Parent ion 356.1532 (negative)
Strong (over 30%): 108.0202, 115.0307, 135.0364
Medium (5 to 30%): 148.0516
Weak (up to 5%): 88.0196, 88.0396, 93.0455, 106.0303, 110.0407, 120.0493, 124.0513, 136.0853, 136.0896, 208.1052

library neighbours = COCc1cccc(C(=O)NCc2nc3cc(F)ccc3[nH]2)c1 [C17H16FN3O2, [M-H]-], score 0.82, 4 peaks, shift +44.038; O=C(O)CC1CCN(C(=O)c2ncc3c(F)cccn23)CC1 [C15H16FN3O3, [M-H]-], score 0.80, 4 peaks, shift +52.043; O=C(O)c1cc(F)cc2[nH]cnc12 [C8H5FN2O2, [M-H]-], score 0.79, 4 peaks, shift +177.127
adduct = [M-H]-
formula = C18H20FN5O2
fragments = 148.0516 C7H6N3O-; 135.0364 C7H4FN2-; 115.0307 C7H3N2-; 108.0202 C4H2N3O-; 88.0196 C6H2N-
smiles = COCC(=O)Nc1c[nH]nc1C1CCCN(c2cccc(F)c2C#N)C1
instrument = Bruker timsTOF Pro 2
collision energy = 60 eV
ccs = 183.1
